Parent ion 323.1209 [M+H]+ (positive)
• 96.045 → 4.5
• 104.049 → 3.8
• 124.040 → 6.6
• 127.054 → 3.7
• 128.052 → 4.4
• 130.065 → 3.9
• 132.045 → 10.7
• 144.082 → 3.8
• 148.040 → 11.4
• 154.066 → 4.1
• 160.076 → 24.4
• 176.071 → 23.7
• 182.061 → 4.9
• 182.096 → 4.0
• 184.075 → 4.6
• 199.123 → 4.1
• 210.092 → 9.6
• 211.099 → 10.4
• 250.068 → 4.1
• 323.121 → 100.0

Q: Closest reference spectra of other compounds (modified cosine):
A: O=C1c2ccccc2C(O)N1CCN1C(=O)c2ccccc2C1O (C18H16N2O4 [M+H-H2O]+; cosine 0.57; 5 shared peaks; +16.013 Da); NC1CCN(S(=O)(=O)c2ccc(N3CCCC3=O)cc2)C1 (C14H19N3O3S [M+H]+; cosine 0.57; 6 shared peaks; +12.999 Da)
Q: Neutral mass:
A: 322.1129
Q: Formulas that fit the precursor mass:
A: C17H20FO3P (+0.7 ppm), C16H16F2N2O3 (+2.2 ppm), C11H17ClF2N6O (+4.9 ppm); 60 CHNOPSFCl formulas within 10 ppm
Q: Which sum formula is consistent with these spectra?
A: C16H16F2N2O3
Q: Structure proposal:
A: o1cnc(CC)c1C(=O)N1CCCc2cccc(OC(F)F)c21
Q: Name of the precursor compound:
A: 8-(difluoromethoxy)-1-(4-ethyl-1,3-oxazole-5-carbonyl)-1,2,3,4-tetrahydroquinoline
Q: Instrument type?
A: Bruker timsTOF Pro 2
Q: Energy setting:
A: stepped 20/40/60 eV
Q: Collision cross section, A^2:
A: 166.6
